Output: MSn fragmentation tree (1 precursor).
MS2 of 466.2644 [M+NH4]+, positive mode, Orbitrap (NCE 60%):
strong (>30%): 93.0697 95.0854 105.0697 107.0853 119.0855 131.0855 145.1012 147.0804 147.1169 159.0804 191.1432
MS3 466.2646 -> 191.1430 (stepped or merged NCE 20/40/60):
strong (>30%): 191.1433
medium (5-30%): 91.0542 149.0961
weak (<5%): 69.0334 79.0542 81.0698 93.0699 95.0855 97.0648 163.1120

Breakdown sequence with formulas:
C21H40NO10+ -(C8H21NO9)-> C13H19O+
State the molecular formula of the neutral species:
C21H36O10
Exam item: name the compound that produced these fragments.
Atractyloside A
Give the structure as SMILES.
CC(C)(OC1OC(CO)C(O)C(O)C1O)C1CCC(O)(CO)C2CC(=O)C(C)(O)C2C1
Note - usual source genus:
Atractylodes
